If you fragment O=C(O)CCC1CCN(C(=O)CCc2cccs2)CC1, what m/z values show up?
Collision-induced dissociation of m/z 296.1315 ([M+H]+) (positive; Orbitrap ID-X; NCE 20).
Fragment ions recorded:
{"ions": {"158.1173": [100, "C8H16NO2+"], "296.1312": [69, "C15H22NO3S+"], "140.1068": [27, "C8H14NO+"], "97.0105": [7, "C5H5S+"]}}
